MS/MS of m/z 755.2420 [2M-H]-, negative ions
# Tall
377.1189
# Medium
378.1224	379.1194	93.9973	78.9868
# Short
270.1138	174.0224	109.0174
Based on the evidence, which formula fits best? C18H22N2O5S. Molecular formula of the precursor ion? C36H43N4O10S2-. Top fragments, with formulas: 93.9973 CH4NO2S-, 78.9868 CH3O2S-. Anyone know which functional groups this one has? amide, methoxy, sulfonamide, benzene ring, furan. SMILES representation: COc1ccc(C(NC(=O)c2ccc(CNS(C)(=O)=O)o2)C2CC2)cc1. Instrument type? Bruker timsTOF Pro 2. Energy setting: stepped 20/40/60 eV. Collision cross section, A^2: 260.9.
